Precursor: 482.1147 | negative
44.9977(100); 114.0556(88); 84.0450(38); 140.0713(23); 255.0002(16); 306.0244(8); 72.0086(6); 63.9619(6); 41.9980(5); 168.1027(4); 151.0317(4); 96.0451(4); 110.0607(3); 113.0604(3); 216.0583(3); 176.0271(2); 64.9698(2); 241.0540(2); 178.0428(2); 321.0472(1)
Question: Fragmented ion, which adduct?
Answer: [M+HCOO]-
Question: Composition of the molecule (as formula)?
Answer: C20H24ClN3O4S
Question: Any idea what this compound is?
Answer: N-{1-[5-(3-CHLOROPHENYL)-4-METHYL-1,1-DIOXIDO-3-ISOTHIAZOLYL]-4-PIPERIDINYL}TETRAHYDRO-2-FURANCARBOXAMIDE
Question: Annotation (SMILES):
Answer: CC1=C(c2cccc(Cl)c2)S(=O)(=O)N=C1N1CCC(NC(=O)C2CCCO2)CC1
Question: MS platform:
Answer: Orbitrap ID-X
Question: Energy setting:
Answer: 60% (normalized)
